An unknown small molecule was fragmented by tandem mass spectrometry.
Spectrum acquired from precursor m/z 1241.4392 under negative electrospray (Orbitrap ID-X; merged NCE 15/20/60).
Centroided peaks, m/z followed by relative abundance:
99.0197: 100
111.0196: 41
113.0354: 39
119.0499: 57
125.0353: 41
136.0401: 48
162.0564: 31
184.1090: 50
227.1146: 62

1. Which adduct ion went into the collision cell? [M+HCOO]-
2. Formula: C56H68N12O14S2
3. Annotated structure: CC(=O)NC(Cc1ccc([N+](=O)[O-])cc1)C(=O)NC1CSSCC(C(=O)NC(Cc2ccc(O)cc2)C(N)=O)NC(=O)C(C(C)O)NC(=O)C(CCCCN)NC(=O)C(Cc2c[nH]c3ccccc23)NC(=O)C(Cc2ccc(O)cc2)NC1=O
